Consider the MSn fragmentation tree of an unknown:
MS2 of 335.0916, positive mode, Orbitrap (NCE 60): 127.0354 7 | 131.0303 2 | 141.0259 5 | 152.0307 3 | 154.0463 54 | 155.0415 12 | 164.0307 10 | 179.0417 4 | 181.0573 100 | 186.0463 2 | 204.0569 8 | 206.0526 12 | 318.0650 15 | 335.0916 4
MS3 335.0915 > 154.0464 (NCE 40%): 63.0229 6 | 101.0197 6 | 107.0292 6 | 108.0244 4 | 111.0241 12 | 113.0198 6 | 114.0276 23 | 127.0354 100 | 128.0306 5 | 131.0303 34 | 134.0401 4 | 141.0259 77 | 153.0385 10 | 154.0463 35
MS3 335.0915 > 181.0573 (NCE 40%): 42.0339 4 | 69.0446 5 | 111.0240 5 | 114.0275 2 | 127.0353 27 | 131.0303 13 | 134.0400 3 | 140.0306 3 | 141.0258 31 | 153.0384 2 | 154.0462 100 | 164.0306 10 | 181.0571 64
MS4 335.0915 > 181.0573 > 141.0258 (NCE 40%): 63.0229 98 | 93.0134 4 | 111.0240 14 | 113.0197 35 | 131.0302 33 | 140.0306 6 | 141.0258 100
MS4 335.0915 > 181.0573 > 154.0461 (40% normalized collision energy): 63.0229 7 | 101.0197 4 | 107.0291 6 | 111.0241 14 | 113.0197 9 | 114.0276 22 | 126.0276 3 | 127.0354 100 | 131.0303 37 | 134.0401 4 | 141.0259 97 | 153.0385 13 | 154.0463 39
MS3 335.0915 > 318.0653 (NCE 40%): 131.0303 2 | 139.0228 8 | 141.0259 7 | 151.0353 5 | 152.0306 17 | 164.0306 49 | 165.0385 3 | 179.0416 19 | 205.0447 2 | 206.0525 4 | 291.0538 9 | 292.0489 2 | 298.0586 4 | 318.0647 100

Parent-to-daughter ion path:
C16H11F4N4+ -(H3N)-> C16H8F4N3+
{"adduct": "[M+H]+", "formula": "C16H10F4N4", "smiles": "Fc1cc(F)cc(Nc2ccnc(Nc3cc(F)cc(F)c3)n2)c1"}
